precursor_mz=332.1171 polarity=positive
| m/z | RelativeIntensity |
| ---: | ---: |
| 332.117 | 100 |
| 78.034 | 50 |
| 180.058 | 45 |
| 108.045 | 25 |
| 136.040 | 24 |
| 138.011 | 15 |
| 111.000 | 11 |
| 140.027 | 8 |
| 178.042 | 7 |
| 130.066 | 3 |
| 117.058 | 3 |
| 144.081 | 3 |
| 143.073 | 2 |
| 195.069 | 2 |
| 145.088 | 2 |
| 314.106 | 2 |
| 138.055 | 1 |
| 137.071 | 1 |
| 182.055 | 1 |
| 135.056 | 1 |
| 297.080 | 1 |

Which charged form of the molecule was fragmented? [M+H]+. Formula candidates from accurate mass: C10H17F4N5OS (+2.5 ppm), C17H18ClN3O2 (+3.2 ppm), C13H24Cl2FNO3 (-5.7 ppm), C12H19Cl2N7 (+5.8 ppm), C10H14F5N5O2 (+9.2 ppm); 57 CHNOPSFCl formulas within 10 ppm. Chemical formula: C17H18ClN3O2. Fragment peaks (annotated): 180.058 C10H11ClN+; 108.045 C6H6NO+; 78.034 C5H4N+. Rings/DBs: 10. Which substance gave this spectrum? N-[1-(4-chlorophenyl)pyrrolidin-3-yl]-3-methoxypyridine-2-carboxamide. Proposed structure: COc1cccnc1C(=O)NC1CCN(c2ccc(Cl)cc2)C1. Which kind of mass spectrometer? Bruker timsTOF Pro 2. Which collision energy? 20/40/60 eV combined. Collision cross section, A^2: 178.8.
